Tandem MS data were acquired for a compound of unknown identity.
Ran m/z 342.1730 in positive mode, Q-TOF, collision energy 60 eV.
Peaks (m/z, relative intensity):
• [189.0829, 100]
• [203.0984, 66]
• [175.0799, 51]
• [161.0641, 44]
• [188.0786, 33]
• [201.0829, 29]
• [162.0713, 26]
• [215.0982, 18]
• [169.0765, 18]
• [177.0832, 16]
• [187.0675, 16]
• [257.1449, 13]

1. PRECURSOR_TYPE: [M+H]+
2. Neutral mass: 341.1652
3. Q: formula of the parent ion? C18H21FN5O+
4. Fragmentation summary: 215.0982 C13H12FN2+; 203.0984 C12H12FN2+; 201.0829 C12H10FN2+; 189.0829 C11H10FN2+; 177.0832 C10H10FN2+; 169.0765 C11H9N2+; 162.0713 C10H9FN+; 161.0641 C10H8FN+
5. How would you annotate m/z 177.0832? C10H10FN2+
6. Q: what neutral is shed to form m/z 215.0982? C5H9N3O
7. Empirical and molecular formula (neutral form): C18H20FN5O
8. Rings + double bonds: 11
9. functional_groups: alcohol; aniline nitrogen; benzene ring; pyridine; piperidine; aryl fluoride
10. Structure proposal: c1(F)ccc2nc(C)cc(N3CCCC(O)(Cn4ccnn4)C3)c2c1
11. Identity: 1-(6-fluoro-2-methylquinolin-4-yl)-3-[(1H-1,2,3-triazol-1-yl)methyl]piperidin-3-ol
